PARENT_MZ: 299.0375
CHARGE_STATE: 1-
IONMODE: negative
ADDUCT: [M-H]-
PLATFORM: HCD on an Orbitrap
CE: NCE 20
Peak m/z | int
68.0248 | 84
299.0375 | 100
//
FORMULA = C11H13ClN4O2S
PRECURSOR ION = C11H12ClN4O2S-
GROUPS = sulfonamide, benzene ring, aryl chloride
SMILES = n1cncn1C(C)CNS(=O)(=O)c1ccc(Cl)cc1
